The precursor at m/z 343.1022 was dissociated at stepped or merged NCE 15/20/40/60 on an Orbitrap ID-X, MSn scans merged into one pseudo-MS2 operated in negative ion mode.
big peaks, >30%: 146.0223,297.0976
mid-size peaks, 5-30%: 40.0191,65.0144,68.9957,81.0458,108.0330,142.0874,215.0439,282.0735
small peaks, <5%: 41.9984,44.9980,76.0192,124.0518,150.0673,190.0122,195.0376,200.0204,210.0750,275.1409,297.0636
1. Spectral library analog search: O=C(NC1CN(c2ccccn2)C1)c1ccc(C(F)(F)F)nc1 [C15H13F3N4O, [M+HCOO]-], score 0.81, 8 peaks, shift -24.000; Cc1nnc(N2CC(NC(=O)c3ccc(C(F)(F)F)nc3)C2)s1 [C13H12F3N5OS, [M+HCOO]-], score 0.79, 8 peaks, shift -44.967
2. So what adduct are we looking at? [M+HCOO]-
3. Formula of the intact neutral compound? C13H13F3N4O
4. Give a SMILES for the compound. Cc1cc(C(=O)NC(C)c2ccc(C(F)(F)F)nc2)n[nH]1
